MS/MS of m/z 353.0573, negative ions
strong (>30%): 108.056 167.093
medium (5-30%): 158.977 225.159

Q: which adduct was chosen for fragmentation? [M-H]-
Formula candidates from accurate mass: C15H16Cl2N4O2 (-1.3 ppm), C14H7FN8O3 (+5.8 ppm), C21H10F4O (-6.2 ppm), C15H15ClN2O6 (+7.7 ppm), C9H13F6N4O2P (-9.8 ppm); 143 CHNOPSFCl formulas within 10 ppm
Identify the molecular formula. C15H16Cl2N4O2
Enter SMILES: O=C(Cc1cccc(Cl)c1Cl)NCC1CCC(c2ncn[nH]2)O1
Identify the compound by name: 2-(2,3-dichlorophenyl)-N-{[(2R,5S)-5-(1H-1,2,4-triazol-5-yl)oxolan-2-yl]methyl}acetamide
MS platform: Bruker timsTOF Pro 2
Which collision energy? 40 eV
CCS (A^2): 183.9
